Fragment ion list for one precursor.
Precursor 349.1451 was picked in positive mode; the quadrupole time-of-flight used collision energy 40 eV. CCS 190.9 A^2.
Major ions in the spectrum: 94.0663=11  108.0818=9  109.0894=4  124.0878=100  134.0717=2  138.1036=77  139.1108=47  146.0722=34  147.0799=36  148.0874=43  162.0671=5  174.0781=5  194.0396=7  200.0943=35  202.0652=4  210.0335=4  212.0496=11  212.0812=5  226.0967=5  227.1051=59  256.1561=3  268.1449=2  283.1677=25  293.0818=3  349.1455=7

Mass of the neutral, [M+H]+ basis: 349.1451 - 1.0073 = 348.1378 Da
Q: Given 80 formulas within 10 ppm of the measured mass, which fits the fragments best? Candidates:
C15H17F5N4 +1.4 ppm, 94%
C13H25N4O3PS -1.9 ppm, 98%
C13H14F2N10 +2.1 ppm, 94%
C15H20N6O2S +2.8 ppm, 100%
C13H22FN4O4P +4.5 ppm, 95%
Formula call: C15H20N6O2S | +2.8 ppm | RDBE 9
Top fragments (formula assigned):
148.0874 C8H10N3+, loss of C7H11N3O2S
146.0722 C8H8N3+, loss of C7H13N3O2S
138.1036 C7H12N3+, loss of C8H9N3O2S
124.0878 C6H10N3+, loss of C9H11N3O2S
94.0663 C6H8N+, loss of C9H13N5O2S
Substructures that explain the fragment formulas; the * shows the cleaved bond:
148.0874 *c1cnc2c(c1)c(C)nn2C
146.0722 *c1cnc2c(c1)c(C)nn2C
138.1036 *Nc1cc(C(C)(C)C)n[nH]1
Compound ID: N-(3-tert-butyl-1H-pyrazol-5-yl)-1,3-dimethyl-1H-pyrazolo[3,4-b]pyridine-5-sulfonamide; molecular formula C15H20N6O2S; SMILES Cc1nn(C)c2ncc(S(=O)(=O)Nc3cc(C(C)(C)C)n[nH]3)cc12
